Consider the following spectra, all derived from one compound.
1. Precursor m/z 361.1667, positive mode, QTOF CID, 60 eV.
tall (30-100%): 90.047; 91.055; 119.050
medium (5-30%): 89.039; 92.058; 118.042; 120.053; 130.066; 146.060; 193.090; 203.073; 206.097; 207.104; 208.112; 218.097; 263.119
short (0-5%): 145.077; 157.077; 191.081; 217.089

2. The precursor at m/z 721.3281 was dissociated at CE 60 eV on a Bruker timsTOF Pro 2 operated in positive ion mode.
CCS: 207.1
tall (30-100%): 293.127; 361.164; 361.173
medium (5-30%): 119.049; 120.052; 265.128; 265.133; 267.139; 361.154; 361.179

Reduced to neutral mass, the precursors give 360.1594 from 361.1667 as [M+H]+, 360.1604 from 721.3281 as [2M+H]+.
1. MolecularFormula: C21H20N4O2
2. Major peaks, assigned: from the [2M+H]+ precursor, 361.164 C21H21N4O2+, 293.127 C18H17N2O2+, 265.133 C17H17N2O+, 119.049 C8H7O+
3. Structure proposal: CN1CCc2ccc(NC(=O)c3ccc(Cn4ccnc4)cc3)cc2C1=O
